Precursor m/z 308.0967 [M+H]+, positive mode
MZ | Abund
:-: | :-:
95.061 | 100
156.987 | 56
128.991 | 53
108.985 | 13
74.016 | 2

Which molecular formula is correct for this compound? C15H15ClFN3O. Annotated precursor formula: C15H16ClFN3O+. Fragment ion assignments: 128.991 C6H3ClF+. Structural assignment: Cn1ccnc1CN(C(=O)c1ccc(Cl)cc1F)C1CC1. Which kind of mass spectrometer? Bruker timsTOF Pro 2. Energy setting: 60 eV. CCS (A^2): 166.2.
